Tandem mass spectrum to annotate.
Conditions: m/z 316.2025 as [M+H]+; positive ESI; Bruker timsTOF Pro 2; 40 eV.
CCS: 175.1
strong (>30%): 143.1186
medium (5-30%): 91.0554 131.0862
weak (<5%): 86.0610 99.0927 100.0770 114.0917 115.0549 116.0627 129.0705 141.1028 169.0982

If [M+H]+ is correct, the neutral compound is 316.2025 - 1.0073 = 315.1952 Da.
With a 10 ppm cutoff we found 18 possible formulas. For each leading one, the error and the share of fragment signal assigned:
C9H27FN7O2P +1.4 ppm, 88%
C18H25N3O2 +1.7 ppm, 91%
C8H23F2N9O2 +3.0 ppm, 84%
C11H22FN9O +6.6 ppm, 88%
Anyone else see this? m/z 169.0982 fits C8H13N2O2+ from C18H25N3O2 but nothing from C11H22FN9O.
The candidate C18H25N3O2 wins on explained fragment intensity; error +1.7 ppm, RDBE 8.
So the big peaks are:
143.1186 C7H15N2O+, loss of C11H11NO
141.1028 C7H13N2O+, loss of C11H13NO
131.0862 C10H11+, loss of C8H15N3O2
100.0770 C5H10NO+, loss of C13H16N2O; methylene-morpholinium
91.0554 C7H7+, loss of C11H19N3O2; benzyl/tropylium
Assigned: N-[(4-cyclopropylphenyl)methyl]-octahydropyrazino[2,1-c][1,4]oxazine-8-carboxamide / C18H25N3O2 / O=C(NCc1ccc(C2CC2)cc1)N1CCN2CCOCC2C1
No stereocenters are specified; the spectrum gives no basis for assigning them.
